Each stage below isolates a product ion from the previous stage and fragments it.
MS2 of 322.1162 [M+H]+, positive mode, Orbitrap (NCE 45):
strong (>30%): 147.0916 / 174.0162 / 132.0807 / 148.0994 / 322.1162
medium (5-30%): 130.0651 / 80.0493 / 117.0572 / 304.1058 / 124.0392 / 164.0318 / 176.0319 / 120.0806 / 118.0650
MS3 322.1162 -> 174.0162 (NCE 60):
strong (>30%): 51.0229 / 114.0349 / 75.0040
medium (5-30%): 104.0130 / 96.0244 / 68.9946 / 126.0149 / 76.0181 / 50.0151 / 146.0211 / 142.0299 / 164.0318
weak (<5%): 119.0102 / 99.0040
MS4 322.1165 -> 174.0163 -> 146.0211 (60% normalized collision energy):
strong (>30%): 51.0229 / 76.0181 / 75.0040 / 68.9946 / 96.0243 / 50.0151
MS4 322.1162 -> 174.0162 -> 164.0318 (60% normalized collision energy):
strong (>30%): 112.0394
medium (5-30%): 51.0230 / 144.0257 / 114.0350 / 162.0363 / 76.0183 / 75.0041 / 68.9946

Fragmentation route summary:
C16H15F3N3O+ -(C9H12N2)-> C7H3F3NO+ -(CO)-> C6H3F3N+
1. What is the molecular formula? C16H14F3N3O
2. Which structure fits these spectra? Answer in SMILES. O=C(c1ccc(C(F)(F)F)nc1)N1CCCC1c1cccnc1
